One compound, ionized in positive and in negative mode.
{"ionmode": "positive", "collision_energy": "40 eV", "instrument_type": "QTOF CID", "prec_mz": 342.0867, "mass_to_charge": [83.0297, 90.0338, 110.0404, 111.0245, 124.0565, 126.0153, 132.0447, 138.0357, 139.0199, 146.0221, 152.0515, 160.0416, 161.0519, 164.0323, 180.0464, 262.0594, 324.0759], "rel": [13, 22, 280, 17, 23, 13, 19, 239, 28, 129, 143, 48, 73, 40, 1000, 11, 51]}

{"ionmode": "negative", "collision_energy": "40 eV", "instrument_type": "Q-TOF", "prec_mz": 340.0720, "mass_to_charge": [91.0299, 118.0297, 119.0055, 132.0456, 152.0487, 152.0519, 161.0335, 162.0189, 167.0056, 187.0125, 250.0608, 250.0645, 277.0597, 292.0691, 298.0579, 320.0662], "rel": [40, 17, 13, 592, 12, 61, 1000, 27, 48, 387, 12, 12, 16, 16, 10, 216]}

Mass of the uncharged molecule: 341.0794 from 342.0867 as [M+H]+; 341.0793 from 340.0720 as [M-H]-.
What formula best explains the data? C15H11F4N3O2. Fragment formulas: from the [M+H]+ precursor, 324.0759 C15H10F4N3O+; 180.0464 C9H7FNO2+; 110.0404 C6H5FN+. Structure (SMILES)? c1(F)ccc(C(=O)Nc2cccc(C(F)(F)F)n2)cc1NC(C)=O.
